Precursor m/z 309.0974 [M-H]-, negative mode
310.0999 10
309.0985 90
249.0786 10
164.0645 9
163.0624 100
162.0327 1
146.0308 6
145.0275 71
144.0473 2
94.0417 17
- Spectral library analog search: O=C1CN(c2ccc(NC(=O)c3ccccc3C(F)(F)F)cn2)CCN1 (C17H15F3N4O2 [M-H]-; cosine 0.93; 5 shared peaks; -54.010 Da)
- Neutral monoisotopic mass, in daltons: 310.1041
- Top-ranked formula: C14H13F3N4O
- Determine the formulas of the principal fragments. 249.0786 C14H9N4O-; 163.0624 C7H7N4O-; 145.0275 C7H4F3-
- Substructure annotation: amide; benzene ring; trifluoromethyl
- Annotated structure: O=C(NCCNc1cnccn1)c1ccccc1C(F)(F)F
- Identified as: N-{2-[(pyrazin-2-yl)amino]ethyl}-2-(trifluoromethyl)benzamide
- Which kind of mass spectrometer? Bruker timsTOF Pro 2
- Which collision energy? 20 eV
- CCS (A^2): 165.3
